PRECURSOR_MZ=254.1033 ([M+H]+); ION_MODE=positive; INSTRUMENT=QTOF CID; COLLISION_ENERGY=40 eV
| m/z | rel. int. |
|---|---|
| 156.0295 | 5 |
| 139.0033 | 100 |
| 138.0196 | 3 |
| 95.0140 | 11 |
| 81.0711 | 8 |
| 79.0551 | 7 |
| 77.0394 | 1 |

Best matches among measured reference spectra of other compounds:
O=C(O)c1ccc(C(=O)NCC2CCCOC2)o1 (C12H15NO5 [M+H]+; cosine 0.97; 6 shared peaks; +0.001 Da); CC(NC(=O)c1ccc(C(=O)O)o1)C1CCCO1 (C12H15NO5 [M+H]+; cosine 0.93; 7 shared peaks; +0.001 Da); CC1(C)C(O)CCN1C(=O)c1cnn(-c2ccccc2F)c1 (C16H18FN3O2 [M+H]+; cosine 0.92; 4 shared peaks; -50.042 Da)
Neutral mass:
253.0950
Elemental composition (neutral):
C12H15NO5
Write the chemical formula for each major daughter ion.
139.0033 C6H3O4+; 95.0140 C5H3O2+; 81.0711 C6H9+
Structure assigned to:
5-{[2-(oxolan-2-yl)ethyl]carbamoyl}furan-2-carboxylic acid
Which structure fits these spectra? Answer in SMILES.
O=C(O)c1ccc(C(=O)NCCC2CCCO2)o1
